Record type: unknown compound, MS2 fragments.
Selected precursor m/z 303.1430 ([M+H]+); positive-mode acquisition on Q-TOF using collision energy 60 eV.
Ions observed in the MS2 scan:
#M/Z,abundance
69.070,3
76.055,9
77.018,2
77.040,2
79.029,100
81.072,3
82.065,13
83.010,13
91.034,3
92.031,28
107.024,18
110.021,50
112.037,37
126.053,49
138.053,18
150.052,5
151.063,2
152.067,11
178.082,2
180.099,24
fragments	126.053 C4H7F3N+; 112.037 C3H5F3N+; 110.021 C3H3F3N+; 92.031 C3H4F2N+; 79.029 C4H3N2+
formula	C13H17F3N4O
groups	amide, tertiary amine, piperidine, trifluoromethyl
smiles	O=C(NCC1CCN(CC(F)(F)F)CC1)c1cnccn1
